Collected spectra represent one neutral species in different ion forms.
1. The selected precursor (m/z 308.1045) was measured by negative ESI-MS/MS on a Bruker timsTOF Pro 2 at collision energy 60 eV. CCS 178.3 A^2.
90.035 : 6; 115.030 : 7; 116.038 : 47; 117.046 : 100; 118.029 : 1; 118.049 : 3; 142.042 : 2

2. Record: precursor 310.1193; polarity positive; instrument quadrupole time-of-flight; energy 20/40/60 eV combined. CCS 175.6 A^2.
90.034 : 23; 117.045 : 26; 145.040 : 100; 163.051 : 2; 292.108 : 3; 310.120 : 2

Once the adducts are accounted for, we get 309.1118 from 308.1045 as [M-H]-, 309.1120 from 310.1193 as [M+H]+.
Formula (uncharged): C17H15N3O3
MS2 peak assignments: from the [M+H]+ precursor, 145.040 C8H5N2O+; 117.045 C7H5N2+; 90.034 C6H4N+
Best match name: 3-[4-(1H-indazole-7-amido)phenyl]propanoic acid
Enter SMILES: O=C(O)CCc1ccc(NC(=O)c2cccc3cn[nH]c23)cc1
